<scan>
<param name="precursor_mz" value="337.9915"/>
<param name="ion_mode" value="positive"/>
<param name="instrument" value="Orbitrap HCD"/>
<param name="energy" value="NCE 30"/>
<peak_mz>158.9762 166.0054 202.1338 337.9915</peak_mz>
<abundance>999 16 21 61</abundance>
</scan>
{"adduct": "[M+H]+", "neutral_mass": "336.9843", "formula": "C14H9Cl2N3OS", "fragments": "158.9762 C7H5Cl2+", "smiles": "O=c1nc(SCc2ccc(Cl)c(Cl)c2)nc2ccccn12"}
